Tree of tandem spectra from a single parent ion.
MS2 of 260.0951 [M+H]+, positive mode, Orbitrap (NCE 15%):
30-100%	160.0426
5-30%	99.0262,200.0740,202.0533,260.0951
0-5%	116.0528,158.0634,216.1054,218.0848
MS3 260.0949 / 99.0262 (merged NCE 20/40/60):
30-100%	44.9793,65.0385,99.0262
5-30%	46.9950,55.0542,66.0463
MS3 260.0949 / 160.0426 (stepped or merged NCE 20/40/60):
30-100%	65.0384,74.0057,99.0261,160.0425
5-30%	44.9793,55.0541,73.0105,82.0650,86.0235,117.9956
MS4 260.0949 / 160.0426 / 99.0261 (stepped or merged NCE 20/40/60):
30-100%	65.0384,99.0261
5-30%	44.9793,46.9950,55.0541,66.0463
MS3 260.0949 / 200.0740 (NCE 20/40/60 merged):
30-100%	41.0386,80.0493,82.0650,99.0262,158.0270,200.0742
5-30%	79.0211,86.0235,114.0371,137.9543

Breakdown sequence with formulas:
C11H18NO4S+, minus C6H11NO4 gives C5H7S+
C11H18NO4S+, minus C5H8O2 gives C6H10NO2S+, minus CH3NO2 gives C5H7S+
C11H18NO4S+, minus C2H4O2 gives C9H14NO2S+
FORMULA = C11H17NO4S
SMILES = C=CCOC(=O)N1CC(SC(C)=O)CC1CO
